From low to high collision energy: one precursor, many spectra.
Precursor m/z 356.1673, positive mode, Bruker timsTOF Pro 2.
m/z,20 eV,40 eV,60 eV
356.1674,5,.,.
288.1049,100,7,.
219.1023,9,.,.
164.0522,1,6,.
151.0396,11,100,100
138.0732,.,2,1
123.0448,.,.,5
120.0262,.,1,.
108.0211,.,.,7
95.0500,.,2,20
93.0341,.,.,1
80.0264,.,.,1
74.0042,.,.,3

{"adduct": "[M+H]+", "formula": "C18H23F2NO4", "smiles": "COc1ccc(C(=O)N2CCOC(C(F)F)C2)c(OC2CCCC2)c1"}
